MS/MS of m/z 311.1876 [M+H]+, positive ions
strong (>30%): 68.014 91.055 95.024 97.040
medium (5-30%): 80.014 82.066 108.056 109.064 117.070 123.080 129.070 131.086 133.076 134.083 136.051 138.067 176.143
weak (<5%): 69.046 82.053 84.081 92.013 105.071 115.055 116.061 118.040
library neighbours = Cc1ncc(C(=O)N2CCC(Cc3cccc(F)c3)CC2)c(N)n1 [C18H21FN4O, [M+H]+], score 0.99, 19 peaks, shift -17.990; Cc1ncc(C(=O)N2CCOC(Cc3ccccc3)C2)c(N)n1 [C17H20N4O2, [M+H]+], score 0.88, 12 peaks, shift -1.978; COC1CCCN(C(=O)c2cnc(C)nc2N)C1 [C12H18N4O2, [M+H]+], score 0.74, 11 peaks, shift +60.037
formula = C18H22N4O
fragments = 138.067 C6H8N3O+; 91.055 C7H7+; 68.014 C3H2NO+
diagnostic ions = 91.055 = benzyl/tropylium
rdbe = 10
smiles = Cc1ncc(C(=O)N2CCC(Cc3ccccc3)CC2)c(N)n1
name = 5-(4-benzylpiperidine-1-carbonyl)-2-methylpyrimidin-4-amine
instrument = Bruker timsTOF Pro 2
collision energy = 60 eV
ccs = 183.0
